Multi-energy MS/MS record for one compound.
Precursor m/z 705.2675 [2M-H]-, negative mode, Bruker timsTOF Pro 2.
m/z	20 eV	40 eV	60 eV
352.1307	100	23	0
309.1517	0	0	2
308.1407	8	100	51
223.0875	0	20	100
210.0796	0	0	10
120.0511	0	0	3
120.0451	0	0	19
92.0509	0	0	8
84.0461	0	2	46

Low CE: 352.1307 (C19H18N3O4-) most intense. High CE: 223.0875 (C14H11N2O-) most intense.
- Product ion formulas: 352.1307 C19H18N3O4-, 308.1407 C18H18N3O2-, 223.0875 C14H11N2O-, 84.0461 C4H6NO-
- Formula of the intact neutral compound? C19H19N3O4
- Structure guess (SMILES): O=C(O)c1cccc(C(=O)NC(CN2CCCC2=O)c2ccccc2)n1
